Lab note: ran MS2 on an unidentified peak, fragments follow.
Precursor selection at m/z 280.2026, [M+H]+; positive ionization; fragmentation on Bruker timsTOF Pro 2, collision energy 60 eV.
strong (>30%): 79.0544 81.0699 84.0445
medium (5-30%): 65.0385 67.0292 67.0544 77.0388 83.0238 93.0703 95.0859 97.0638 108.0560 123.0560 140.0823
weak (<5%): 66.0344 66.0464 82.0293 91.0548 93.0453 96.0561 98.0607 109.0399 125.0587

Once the [M+H]+ adduct is accounted for, M = 280.2026 - 1.0073 = 279.1953 Da.
Candidate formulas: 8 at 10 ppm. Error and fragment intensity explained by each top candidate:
C8H25N9S -0.1 ppm, 62%
C15H25N3O2 +2.3 ppm, 100%
C13H30NO3P -3.6 ppm, 25%
C14H30ClNO2 -4.2 ppm, 12%
C8H22FN9O +7.8 ppm, 52%
Fragment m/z 98.0607 (C5H8NO+) is derivable from C15H25N3O2 only; C8H25N9S lacks the atoms for it.
Best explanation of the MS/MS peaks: C15H25N3O2 (+2.3 ppm, RDBE 5).
My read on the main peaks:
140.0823 C6H10N3O+, loss of C9H16O
123.0560 C6H7N2O+, loss of C9H19NO
108.0560 C5H6N3+, loss of C10H20O2
95.0859 C7H11+, loss of C8H15N3O2
93.0703 C7H9+, loss of C8H17N3O2
84.0445 C4H6NO+, loss of C11H20N2O
81.0699 C6H9+, loss of C9H17N3O2
79.0544 C6H7+, loss of C9H19N3O2
67.0544 C5H7+, loss of C10H19N3O2
Annotated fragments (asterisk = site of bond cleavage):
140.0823 *Nc1nc(C)cc(OC)n1
123.0560 *c1nc(C)cc(OC)n1
108.0560 *Nc1nc(*)cc(C)n1
95.0859 *C(*)C1CCCCC1
Final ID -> COc1cc(C)nc(NC(CCO)C2CCCCC2)n1 | C15H25N3O2
